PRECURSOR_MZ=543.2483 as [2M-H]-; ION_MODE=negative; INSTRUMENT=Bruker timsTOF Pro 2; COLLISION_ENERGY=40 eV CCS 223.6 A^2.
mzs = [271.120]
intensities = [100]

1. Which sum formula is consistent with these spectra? C14H16N4O2
2. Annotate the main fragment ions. 271.120 C14H15N4O2-
